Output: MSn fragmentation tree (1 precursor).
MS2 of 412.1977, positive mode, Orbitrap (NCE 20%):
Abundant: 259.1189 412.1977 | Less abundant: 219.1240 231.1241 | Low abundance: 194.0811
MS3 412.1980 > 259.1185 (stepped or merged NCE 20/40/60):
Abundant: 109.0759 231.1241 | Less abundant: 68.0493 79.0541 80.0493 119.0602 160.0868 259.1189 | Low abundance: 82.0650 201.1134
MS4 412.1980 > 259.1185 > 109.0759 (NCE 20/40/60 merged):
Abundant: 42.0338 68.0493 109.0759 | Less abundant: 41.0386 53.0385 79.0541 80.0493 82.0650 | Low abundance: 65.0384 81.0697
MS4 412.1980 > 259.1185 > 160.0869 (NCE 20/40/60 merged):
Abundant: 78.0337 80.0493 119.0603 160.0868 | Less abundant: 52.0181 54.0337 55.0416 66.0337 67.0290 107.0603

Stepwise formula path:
C21H26N5O4+ -(C8H11NO2)-> C13H15N4O2+ -(C7H6N2O2)-> C6H9N2+
{"adduct": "[M+H]+", "formula": "C21H25N5O4", "smiles": "COc1ccc(NC(=O)Cn2c(-n3nc(C)cc3C)nc(C)c(C)c2=O)c(OC)c1"}
